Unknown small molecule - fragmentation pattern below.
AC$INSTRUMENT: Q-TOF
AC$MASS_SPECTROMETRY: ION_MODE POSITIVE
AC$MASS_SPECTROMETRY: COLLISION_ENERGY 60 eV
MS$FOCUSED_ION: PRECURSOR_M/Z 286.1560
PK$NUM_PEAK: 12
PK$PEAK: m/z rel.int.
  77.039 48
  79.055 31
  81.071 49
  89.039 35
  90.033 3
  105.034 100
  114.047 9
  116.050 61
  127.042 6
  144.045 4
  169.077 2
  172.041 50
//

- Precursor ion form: [M+H]+
- If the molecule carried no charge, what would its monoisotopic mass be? 285.1477
- Deduce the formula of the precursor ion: C16H20N3O2+
- Interpreted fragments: 172.041 C10H6NO2+, 116.050 C8H6N+, 105.034 C7H5O+, 81.071 C6H9+, 77.039 C6H5+
- Give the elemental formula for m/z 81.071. C6H9+
- Structurally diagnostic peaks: 77.039 = phenyl
- Formula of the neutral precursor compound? C16H19N3O2
- Rings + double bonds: 9
- Substructures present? amide; primary amine; benzene ring
- Candidate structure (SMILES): NC1CCC(NC(=O)c2cc(-c3ccccc3)on2)CC1
- Structure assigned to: N-(4-aminocyclohexyl)-5-phenyl-1,2-oxazole-3-carboxamide
